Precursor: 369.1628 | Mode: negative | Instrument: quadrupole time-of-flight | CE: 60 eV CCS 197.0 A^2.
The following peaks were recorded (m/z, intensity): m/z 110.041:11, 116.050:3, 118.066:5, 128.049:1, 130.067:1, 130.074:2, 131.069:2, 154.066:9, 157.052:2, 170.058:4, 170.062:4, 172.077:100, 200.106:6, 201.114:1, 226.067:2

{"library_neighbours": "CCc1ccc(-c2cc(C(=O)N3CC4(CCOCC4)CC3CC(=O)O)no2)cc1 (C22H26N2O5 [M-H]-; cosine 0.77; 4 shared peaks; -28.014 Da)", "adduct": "[M-H]-", "neutral_mass": "370.1693", "formula": "C21H23FN2O3", "smiles": "COC(=O)C1CCN(C(C(=O)Nc2ccc(F)cc2)c2ccccc2)CC1"}
